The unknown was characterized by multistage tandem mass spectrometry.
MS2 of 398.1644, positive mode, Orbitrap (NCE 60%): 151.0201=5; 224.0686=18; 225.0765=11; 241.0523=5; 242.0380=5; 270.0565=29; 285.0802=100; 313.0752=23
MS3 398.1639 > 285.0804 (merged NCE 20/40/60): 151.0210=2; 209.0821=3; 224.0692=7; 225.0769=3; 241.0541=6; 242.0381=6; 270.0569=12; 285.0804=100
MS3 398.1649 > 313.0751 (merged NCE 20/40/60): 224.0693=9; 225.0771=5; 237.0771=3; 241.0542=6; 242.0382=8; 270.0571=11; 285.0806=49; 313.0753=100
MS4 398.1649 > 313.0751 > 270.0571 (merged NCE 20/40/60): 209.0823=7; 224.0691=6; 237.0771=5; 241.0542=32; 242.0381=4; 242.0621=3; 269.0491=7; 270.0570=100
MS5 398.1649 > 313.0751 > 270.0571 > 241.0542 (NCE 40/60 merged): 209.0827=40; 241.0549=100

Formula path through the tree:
C20H24N5O2S+ -(C6H11NO)-> C14H13N4OS+
C20H24N5O2S+ -(C5H11N)-> C15H13N4O2S+
Adduct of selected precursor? [M+H]+. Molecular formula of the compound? C20H23N5O2S. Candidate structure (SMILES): COc1ccccc1-n1ncc2c(C)nnc(SCC(=O)N3CCCCC3)c21.
